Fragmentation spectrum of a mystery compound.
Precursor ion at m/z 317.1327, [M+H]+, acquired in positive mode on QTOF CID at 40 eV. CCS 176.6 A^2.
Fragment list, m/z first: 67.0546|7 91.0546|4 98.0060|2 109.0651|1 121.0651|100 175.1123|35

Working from [M+H]+: M = 317.1327 - 1.0073 = 316.1254 Da.
53 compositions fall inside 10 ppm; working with C17H20N2O2S (+2.8 ppm; RDBE 9).
Major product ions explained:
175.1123 C12H15O+, loss of C5H6N2OS
121.0651 C8H9O+, loss of C9H12N2OS
91.0546 C7H7+, loss of C10H14N2O2S
67.0546 C5H7+, loss of C12H14N2O2S
Formula C17H20N2O2S - structure COc1cccc(C2(C(=O)NCc3nccs3)CCCC2)c1.
